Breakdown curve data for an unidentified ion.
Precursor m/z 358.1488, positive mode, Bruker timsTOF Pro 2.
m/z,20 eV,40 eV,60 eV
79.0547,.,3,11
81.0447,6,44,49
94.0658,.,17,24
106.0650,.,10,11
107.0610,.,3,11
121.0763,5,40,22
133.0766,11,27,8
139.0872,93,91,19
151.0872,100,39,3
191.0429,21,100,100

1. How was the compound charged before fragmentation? [M+H]+
2. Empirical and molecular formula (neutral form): C15H18F3N5O2
3. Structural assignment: Cc1nn(CC(F)(F)F)cc1C(=O)NCC1CCOC1c1cn[nH]c1
